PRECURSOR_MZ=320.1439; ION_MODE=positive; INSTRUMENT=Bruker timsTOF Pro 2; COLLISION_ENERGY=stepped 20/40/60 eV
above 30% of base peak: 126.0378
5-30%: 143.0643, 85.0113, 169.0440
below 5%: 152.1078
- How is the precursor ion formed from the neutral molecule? [M+H]+
- Formulas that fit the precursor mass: C14H26NO3PS (-1.5 ppm), C9H21N9S2 (+1.5 ppm), C14H15F2N7 (+2.9 ppm), C16H21N3O2S (+3.7 ppm), C8H20ClF2N7O2 (+9.8 ppm); 43 CHNOPSFCl formulas within 10 ppm
- Formula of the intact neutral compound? C16H21N3O2S
- Groups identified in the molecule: urea, benzene ring, thiazole
- Give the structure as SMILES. Cc1nc(C(C)NC(=O)NCCOc2ccccc2C)cs1
